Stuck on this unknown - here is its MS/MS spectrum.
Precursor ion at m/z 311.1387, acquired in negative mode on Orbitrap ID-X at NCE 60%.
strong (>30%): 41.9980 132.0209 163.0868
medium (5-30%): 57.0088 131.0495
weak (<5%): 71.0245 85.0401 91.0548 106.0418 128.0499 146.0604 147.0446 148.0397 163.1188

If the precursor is [M-H]-, then M = 311.1387 + 1.0073 = 312.1460 Da.
20 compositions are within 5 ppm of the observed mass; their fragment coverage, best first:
C11H17FN8O2 +0.4 ppm, 100%
C12H21N6O2P -1.2 ppm, 100%
C18H20N2O3 -4.5 ppm, 100%
Fragment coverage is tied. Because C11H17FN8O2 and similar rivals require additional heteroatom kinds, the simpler C18H20N2O3 is chosen (-4.5 ppm; RDBE 10).
Fragment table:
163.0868 C9H11N2O-, loss of C9H8O2
132.0209 C8H4O2-, loss of C10H15N2O
131.0495 C9H7O-, loss of C9H12N2O2
57.0088 CHN2O-, loss of C17H18O2
41.9980 CNO-, loss of C17H19NO2; cyanate
Annotated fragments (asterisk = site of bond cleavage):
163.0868 *NNC(=O)CCc1ccccc1
132.0209 *Oc1ccc(CC(*)=O)cc1
131.0495 *C(=O)CCc1ccccc1
Formula C18H20N2O3 - structure C(C(=O)NNC(=O)CCc1ccccc1)c1ccc(OC)cc1.
